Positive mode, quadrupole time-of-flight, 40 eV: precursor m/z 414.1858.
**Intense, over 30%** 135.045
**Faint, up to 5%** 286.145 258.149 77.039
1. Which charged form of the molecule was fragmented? [M+H]+
2. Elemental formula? C22H27N3O3S
3. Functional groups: amide, methoxy, benzene ring, pyrrolidine, thiazole
4. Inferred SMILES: COc1ccccc1C(=O)N1C(C(=O)Nc2nc(C)c(C)s2)CC2CCCCC21
